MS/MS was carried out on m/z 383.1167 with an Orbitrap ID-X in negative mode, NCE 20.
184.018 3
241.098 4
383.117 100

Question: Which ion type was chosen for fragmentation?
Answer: [M-H]-
Question: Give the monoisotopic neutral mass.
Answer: 384.1241
Question: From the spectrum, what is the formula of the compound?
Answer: C21H21ClN2O3
Question: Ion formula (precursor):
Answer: C21H20ClN2O3-
Question: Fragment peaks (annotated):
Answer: 241.098 C14H13N2O2-
Question: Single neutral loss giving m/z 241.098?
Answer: C7H7ClO
Question: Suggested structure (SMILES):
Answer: N(C(=O)c1ccccc1)C1CC2CC1N(C(=O)c1ccc(Cl)cc1OC)C2
